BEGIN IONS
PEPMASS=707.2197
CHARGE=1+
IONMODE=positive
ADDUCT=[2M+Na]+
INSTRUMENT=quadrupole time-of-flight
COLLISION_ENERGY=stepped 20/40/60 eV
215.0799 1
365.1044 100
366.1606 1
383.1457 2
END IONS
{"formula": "C17H18N4O2S"}
